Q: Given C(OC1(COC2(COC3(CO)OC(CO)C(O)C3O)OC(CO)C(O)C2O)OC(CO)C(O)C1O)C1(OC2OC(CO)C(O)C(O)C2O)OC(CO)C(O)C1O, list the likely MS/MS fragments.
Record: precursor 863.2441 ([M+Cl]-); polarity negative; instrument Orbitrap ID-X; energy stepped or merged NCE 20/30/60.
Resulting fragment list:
peaks <- data.frame(peak_mz = c(59.0134, 71.0134, 89.0239, 101.0240, 113.0240, 179.0558, 323.0981, 827.2679),
  rel = c(33, 45, 56, 33, 26, 100, 27, 28))
